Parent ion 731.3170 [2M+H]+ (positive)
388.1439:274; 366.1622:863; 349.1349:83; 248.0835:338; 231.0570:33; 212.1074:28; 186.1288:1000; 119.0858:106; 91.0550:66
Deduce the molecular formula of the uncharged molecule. C21H20FN3O2. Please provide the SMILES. CC(Cc1ccccc1)n1cccc1C(=O)Nc1ccc(F)c(C(N)=O)c1. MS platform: Bruker timsTOF Pro 2. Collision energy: 40 eV. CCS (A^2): 248.9.
